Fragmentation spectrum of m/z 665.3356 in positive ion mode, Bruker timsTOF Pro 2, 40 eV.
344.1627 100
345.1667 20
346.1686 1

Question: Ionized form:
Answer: [2M+Na]+
Question: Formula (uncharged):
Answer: C21H23NO2
